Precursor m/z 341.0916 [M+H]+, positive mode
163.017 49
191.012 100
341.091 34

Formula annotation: C16H12F4N2O2
Elucidated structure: CC1CN(C(=O)c2ccc(F)c(C(F)(F)F)c2)c2cccnc2O1
Which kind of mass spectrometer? Bruker timsTOF Pro 2
Which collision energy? stepped 20/40/60 eV
Collision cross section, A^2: 174.0
